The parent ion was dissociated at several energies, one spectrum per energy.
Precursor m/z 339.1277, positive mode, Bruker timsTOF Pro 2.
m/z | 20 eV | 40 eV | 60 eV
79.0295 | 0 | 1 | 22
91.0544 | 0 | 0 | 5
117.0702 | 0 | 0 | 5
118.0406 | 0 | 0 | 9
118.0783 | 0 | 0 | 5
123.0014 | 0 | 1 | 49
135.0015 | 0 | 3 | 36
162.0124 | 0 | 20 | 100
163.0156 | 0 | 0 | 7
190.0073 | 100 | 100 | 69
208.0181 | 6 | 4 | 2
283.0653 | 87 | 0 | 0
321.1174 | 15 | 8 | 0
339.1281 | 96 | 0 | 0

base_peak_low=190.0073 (C8H4N3OS+); base_peak_high=162.0124 (C7H4N3S+)
How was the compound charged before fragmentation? [M+H]+
Which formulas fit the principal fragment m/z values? 321.1174 C18H17N4S+, 283.0653 C14H11N4OS+, 190.0073 C8H4N3OS+, 162.0124 C7H4N3S+, 79.0295 C4H3N2+
Predicted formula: C18H18N4OS
Structure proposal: CC(C)(C)c1ccc(NC(=O)c2csc(-c3cnccn3)n2)cc1
